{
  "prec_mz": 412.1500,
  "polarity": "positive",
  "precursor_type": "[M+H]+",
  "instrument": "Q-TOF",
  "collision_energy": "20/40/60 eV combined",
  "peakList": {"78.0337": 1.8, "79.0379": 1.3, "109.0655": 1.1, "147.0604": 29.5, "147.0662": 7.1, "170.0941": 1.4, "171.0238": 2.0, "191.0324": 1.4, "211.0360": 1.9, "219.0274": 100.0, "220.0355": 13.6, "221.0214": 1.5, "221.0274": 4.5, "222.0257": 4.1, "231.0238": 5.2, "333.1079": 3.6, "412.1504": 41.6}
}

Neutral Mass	411.1417
Precursor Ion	C22H23FN3O2S+
Fragments	219.0274 C12H8FOS+
Formula	C22H22FN3O2S
Rdbe	13
Groups	amide; methoxy; aniline nitrogen; benzene ring; pyridine; piperazine; thiophene
Smiles	COc1ccnc(N2CCN(C(=O)c3cc(C)c(-c4ccc(F)cc4)s3)CC2)c1
